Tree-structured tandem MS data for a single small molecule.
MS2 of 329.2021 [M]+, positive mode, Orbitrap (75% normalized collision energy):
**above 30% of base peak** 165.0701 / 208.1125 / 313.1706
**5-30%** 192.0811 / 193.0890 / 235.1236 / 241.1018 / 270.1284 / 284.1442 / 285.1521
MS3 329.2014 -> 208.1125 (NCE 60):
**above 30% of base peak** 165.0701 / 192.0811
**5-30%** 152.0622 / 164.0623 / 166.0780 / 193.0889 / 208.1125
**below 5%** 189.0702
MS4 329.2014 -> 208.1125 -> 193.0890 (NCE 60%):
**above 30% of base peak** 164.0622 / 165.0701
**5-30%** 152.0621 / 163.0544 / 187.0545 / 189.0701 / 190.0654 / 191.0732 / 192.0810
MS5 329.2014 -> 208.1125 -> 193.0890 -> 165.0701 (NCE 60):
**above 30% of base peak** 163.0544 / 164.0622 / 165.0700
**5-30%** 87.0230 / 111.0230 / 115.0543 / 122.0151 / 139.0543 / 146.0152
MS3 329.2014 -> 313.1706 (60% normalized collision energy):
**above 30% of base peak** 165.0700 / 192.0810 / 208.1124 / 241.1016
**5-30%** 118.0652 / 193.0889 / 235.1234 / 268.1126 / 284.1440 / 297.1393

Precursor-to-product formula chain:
C23H25N2+ -(C8H11N)-> C15H14N+ -(CH3)-> C14H11N+ -(CH2N)-> C13H9+
C23H25N2+ -(CH4)-> C22H21N2+
Top-ranked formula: C23H25N2+
Molecule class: Benzene and substituted derivatives / Diphenylmethanes
Compound: Malachite green cation
Structure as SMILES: CN(C)c1ccc(C(=C2C=CC(=[N+](C)C)C=C2)c2ccccc2)cc1
